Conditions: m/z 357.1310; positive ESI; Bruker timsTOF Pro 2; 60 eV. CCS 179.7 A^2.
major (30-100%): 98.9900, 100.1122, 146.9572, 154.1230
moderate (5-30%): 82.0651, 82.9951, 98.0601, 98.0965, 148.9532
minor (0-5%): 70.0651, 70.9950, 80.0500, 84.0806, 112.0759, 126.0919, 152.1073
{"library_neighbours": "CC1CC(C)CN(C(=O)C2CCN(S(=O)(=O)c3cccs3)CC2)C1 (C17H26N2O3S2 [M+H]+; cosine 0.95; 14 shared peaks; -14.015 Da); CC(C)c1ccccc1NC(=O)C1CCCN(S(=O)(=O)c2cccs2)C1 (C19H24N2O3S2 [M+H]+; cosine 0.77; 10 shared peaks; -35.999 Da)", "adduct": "[M+H]+", "formula": "C16H24N2O3S2", "fragments": "154.1230 C9H16NO+, 146.9572 C4H3O2S2+, 100.1122 C6H14N+", "diagnostic_ions": "84.0806 = tetrahydropyridinium (piperidine type)", "groups": "amide; sulfonamide; piperidine; thiophene", "smiles": "O=C(C1CCN(S(=O)(=O)c2cccs2)CC1)N1CCCCCC1"}
